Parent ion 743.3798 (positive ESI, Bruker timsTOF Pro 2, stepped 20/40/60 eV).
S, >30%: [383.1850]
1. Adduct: [2M+Na]+
2. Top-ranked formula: C19H25FN4O2
3. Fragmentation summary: 383.1850 C19H25FN4NaO2+
4. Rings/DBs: 9
